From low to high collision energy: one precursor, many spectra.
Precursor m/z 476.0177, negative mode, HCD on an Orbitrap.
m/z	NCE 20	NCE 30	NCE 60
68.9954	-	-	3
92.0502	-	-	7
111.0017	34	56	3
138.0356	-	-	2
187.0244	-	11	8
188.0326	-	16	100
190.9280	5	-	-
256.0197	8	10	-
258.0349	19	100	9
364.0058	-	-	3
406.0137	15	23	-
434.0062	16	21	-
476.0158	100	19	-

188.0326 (C8H5F3NO-) becomes the base peak at high energy, while 476.0158 (C15H12F6N3O4S2-) holds that role at low energy.
Fragmented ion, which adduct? [M-H]-
Peak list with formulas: 434.0062 C13H10F6N3O3S2-, 406.0137 C14H11F3N3O4S2-, 188.0326 C8H5F3NO-, 111.0017 C4H3N2S-
Molecular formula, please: C15H13F6N3O4S2
Deduced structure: c1(C)nc(NC(C)=O)sc1S(=O)(=O)Nc1ccc(C(O)(C(F)(F)F)C(F)(F)F)cc1
